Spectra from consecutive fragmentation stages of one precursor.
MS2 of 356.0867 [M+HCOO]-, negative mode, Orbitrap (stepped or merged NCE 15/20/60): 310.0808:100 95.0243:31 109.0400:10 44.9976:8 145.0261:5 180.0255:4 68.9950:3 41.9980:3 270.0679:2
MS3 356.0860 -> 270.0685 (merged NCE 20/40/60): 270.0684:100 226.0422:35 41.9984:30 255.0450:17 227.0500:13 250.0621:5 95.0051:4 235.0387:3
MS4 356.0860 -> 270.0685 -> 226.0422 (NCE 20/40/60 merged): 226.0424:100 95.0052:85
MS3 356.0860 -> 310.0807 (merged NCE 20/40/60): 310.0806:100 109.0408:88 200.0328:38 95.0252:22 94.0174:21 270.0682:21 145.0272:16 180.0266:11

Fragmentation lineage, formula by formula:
C15H13F3N3O4- -(CH4F2O2)-> C14H9FN3O2-
C15H13F3N3O4- -(CH2O2)-> C14H11F3N3O2-
{"formula": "C14H12F3N3O2", "smiles": "COc1ncc(C(=O)NCc2ccccc2C(F)(F)F)cn1", "name": "2-METHOXY-N-{[2-(TRIFLUOROMETHYL)PHENYL]METHYL}PYRIMIDINE-5-CARBOXAMIDE"}
